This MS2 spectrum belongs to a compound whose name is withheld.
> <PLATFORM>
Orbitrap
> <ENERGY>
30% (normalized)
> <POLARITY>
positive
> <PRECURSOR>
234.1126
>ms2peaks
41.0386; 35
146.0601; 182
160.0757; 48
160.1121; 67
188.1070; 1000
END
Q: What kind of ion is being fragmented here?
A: [M+H]+
Q: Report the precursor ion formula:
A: C13H16NO3+
Q: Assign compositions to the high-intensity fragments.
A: 188.1070 C12H14NO+; 160.1121 C11H14N+; 146.0601 C9H8NO+
Q: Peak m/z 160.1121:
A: C11H14N+
Q: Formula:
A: C13H15NO3
Q: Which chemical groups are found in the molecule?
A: carboxylic acid, lactam, benzene ring
Q: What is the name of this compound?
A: 1-(3,4-dimethylphenyl)-2-oxopyrrolidine-3-carboxylic acid
Q: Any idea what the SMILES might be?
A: Cc1ccc(N2CCC(C(=O)O)C2=O)cc1C
